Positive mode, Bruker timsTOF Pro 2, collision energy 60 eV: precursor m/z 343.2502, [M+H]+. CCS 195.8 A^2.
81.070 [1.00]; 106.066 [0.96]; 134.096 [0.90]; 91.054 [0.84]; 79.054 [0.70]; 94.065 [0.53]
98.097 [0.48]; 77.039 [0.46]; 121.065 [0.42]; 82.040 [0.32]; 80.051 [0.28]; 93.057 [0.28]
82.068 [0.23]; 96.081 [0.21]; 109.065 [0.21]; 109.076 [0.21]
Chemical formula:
C20H30N4O
Assign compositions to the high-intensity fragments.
134.096 C9H12N+, 106.066 C7H8N+, 98.097 C6H12N+, 94.065 C6H8N+, 91.054 C7H7+, 81.070 C6H9+, 79.054 C6H7+, 77.039 C6H5+
Do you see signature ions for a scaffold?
77.039 = phenyl
Structure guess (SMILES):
Cc1cccc(OC2CCCCC2NCc2cn(C(C)(C)C)nn2)c1
Name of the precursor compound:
N-[(1-tert-butyl-1H-1,2,3-triazol-4-yl)methyl]-2-(3-methylphenoxy)cyclohexan-1-amine
